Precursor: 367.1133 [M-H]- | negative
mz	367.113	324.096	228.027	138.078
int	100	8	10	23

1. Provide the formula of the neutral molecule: C15H15F3N6O2
2. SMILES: O=C(NCC(=O)N1CCCC1c1nn[nH]n1)c1ccc(C(F)(F)F)cc1
3. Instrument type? Orbitrap ID-X
4. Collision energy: NCE 20
